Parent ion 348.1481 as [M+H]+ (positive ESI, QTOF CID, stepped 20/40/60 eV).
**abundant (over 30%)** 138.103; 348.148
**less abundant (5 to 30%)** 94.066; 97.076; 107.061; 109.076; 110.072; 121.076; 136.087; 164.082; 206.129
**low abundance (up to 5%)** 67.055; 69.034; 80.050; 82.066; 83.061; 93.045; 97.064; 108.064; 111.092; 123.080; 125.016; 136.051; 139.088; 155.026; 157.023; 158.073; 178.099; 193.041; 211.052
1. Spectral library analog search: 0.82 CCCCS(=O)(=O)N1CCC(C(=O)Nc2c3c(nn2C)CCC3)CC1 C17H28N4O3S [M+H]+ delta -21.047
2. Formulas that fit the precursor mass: C15H25NO6S (+1.6 ppm), C9H24ClFN7O2P (+1.9 ppm), C18H22ClN3O2 (+2.2 ppm), C11H25NO11 (-5.6 ppm); 66 CHNOPSFCl formulas within 10 ppm
3. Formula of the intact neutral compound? C18H22ClN3O2
4. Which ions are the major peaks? 206.129 C11H16N3O+, 138.103 C7H12N3+, 136.087 C7H10N3+, 121.076 C7H9N2+, 110.072 C5H8N3+
5. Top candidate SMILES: C(CCOc1ccc(Cl)c(C)c1)C(=O)Nc1c2c(nn1C)CCC2
